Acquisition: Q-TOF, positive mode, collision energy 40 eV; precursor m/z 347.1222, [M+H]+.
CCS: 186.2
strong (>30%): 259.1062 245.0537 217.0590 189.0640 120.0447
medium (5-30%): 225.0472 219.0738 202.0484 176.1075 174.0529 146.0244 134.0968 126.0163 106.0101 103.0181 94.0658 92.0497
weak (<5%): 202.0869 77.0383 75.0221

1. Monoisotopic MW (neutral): 346.1140
2. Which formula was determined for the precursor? C15H18F3N2O4+
3. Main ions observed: 259.1062 C12H14F3N2O+; 245.0537 C10H8F3N2O2+; 219.0738 C9H10F3N2O+; 217.0590 C9H8F3N2O+; 202.0484 C9H7F3NO+; 189.0640 C8H8F3N2+; 120.0447 C7H6NO+; 103.0181 C7H3O+
4. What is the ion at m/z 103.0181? C7H3O+
5. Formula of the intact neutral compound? C15H17F3N2O4
6. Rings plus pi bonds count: 7
7. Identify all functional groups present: carboxylic acid, amide, benzene ring, trifluoromethyl
8. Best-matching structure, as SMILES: CC(C)(CC(=O)Nc1ccc(C(=O)NCC(F)(F)F)cc1)C(=O)O
